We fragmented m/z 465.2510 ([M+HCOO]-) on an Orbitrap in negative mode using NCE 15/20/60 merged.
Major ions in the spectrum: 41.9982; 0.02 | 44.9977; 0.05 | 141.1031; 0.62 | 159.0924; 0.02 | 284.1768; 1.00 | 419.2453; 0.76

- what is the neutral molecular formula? C25H32N4O2
- Moieties: amide; benzene ring; indole; piperidine
- SMILES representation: c1[nH]c2ccccc2c1CCNC(=O)CC1CCN(C(=O)c2[nH]c(C)c(C)c2C)CC1
